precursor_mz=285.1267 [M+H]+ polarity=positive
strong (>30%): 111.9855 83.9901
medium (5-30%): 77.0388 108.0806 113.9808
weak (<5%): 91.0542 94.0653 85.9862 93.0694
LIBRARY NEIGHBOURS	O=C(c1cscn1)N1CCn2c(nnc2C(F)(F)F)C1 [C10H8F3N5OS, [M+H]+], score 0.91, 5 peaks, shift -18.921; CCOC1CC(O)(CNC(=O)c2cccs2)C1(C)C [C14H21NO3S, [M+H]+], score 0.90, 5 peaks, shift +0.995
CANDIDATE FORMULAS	C13H20N2O3S (-0.1 ppm), C8H15F3N6O2 (-5.1 ppm), C13H20F4S (-9.7 ppm); 32 CHNOPSFCl formulas within 10 ppm
FORMULA	C13H20N2O3S
FRAGMENTS	111.9855 C4H2NOS+, 83.9901 C3H2NS+, 77.0388 C6H5+
SMILES	CCOC1CC(O)(CNC(=O)c2cscn2)C1(C)C
INSTRUMENT	Bruker timsTOF Pro 2
COLLISION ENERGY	60 eV
CCS	162.2
